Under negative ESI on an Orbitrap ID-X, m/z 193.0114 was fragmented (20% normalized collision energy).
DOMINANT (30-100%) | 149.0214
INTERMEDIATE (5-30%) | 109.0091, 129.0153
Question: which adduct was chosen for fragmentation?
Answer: [M-H]-
Question: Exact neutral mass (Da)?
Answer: 194.0191
Question: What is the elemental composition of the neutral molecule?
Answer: C7H5F3O3
Question: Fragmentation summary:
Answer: 149.0214 C6H4F3O-; 129.0153 C6H3F2O-; 109.0091 C6H2FO-
Question: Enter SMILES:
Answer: C(=O)(O)c1cc(C)oc1C(F)(F)F
